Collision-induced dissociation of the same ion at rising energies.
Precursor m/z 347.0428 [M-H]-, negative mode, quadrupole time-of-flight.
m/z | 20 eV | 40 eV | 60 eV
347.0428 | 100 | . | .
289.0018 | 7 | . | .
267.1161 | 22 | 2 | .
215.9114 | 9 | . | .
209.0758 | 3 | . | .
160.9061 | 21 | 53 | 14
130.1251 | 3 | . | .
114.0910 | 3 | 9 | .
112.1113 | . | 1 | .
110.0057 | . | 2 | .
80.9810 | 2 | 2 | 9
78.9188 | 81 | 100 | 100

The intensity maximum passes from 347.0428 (C13H20BrN2O2S-) at low energy to 78.9188 (Br-) at high energy.
1. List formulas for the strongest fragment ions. 267.1161 C13H19N2O2S-; 160.9061 C4H2BrS-; 78.9188 Br-
2. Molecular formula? C13H21BrN2O2S
3. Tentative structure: CC(C)N(CC(C)(C)O)C(=O)NCc1ccc(Br)s1
